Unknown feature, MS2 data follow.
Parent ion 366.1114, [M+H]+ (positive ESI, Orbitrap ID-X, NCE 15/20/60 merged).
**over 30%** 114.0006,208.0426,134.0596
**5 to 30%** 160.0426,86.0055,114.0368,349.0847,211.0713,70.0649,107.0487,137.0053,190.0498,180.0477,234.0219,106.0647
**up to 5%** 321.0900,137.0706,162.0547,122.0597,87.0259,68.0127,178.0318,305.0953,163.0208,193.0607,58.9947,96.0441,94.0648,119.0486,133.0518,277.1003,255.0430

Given [M+H]+, one obtains M = 366.1114 - 1.0073 = 365.1041 Da.
We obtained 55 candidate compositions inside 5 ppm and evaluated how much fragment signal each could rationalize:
C14H21F2N3O2S2 -0.6 ppm, 100%
C16H19N3O5S -1.1 ppm, 100%
C11H20ClN7O3S +1.2 ppm, 97%
C10H20N7O4PS +1.7 ppm, 100%
C15H25FNO2PS2 -2.0 ppm, 95%
Tied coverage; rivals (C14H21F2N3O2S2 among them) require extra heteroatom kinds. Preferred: C16H19N3O5S, -1.1 ppm, RDBE 9.
Given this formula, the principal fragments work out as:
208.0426 C10H10NO2S+, loss of C6H10N2O3
160.0426 C6H10NO2S+, loss of C10H10N2O3
134.0596 C8H8NO+, loss of C8H12N2O4S
114.0368 C5H8NS+, loss of C11H12N2O5
114.0006 C4H4NOS+, loss of C12H16N2O4
In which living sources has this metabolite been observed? Podophyllum peltatum, Arundo donax
The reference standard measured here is amoxicillin, C16H19N3O5S, CC1(C)SC2C(NC(=O)C(N)c3ccc(O)cc3)C(=O)N2C1C(=O)O.
Closely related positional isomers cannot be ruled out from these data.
